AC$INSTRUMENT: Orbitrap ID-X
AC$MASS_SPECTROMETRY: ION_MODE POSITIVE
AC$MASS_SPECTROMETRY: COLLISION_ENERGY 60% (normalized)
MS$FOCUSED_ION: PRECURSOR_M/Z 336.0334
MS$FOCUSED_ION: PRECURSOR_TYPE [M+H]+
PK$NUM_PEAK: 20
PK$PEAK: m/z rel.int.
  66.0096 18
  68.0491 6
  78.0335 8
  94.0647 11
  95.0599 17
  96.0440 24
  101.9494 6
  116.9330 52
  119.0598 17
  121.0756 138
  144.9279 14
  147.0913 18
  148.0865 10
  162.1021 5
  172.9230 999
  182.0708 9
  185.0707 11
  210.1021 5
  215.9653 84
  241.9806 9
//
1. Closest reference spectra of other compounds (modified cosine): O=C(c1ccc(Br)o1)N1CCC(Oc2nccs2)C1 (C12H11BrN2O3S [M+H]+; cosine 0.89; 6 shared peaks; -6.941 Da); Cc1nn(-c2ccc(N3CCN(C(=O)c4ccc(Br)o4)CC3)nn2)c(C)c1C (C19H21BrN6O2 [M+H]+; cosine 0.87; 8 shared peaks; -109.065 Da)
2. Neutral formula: C14H14BrN3O2
3. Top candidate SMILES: O=C(c1ccc(Br)o1)N1CCN(c2ccccn2)CC1
